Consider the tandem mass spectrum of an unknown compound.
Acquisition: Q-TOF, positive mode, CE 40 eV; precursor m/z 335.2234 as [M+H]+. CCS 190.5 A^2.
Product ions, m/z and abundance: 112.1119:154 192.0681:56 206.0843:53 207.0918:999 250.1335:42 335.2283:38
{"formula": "C21H26N4", "smiles": "CCN1CCC(NCc2ccc(-n3cnc4ccccc43)cc2)CC1"}
